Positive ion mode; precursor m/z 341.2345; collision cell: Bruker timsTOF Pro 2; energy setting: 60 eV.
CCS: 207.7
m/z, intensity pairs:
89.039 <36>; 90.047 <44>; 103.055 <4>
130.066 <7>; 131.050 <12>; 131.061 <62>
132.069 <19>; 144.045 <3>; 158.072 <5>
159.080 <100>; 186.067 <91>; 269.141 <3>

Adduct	[M+H]+
Neutral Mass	340.2263
Precursor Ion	C20H29N4O+
Fragments	186.067 C10H8N3O+, 159.080 C11H11O+, 90.047 C7H6+
Formula	C20H28N4O
Rdbe	9
Groups	amide, benzene ring, piperidine
Name	1-[4-(3-methylbutyl)piperidin-1-yl]-2-[4-(4H-1,2,4-triazol-4-yl)phenyl]ethan-1-one
Smiles	C1(CCC(C)C)CCN(C(=O)Cc2ccc(-n3cnnc3)cc2)CC1
